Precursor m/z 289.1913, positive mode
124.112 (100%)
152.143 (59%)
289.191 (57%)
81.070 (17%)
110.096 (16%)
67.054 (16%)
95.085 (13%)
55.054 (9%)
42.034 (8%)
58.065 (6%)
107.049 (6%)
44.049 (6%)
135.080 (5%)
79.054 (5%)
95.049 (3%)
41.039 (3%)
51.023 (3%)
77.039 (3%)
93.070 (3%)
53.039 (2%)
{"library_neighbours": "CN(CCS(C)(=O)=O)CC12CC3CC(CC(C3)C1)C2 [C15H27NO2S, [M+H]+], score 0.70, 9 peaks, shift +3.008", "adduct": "[M+H]+", "neutral_mass": "288.1838", "candidate_formulas": "C17H24N2O2 (+0.9 ppm), C14H25FN2O3 (-3.1 ppm), C12H25ClN6 (+3.8 ppm), C15H29O3P (-4.9 ppm); 6 CHNOPSFCl formulas within 5 ppm", "formula": "C17H24N2O2", "precursor_ion": "C17H25N2O2+", "fragments": "152.143 C10H18N+; 124.112 C8H14N+; 110.096 C7H12N+; 81.070 C6H9+; 67.054 C5H7+", "groups": "amide; tertiary amine; benzene ring; pyrrolidine", "smiles": "NC(=O)c1ccc(OCCCN2CC3CCCC3C2)cc1", "instrument": "Orbitrap ID-X, MSn scans merged into one pseudo-MS2", "collision_energy": "NCE 20/40/45/60 merged"}
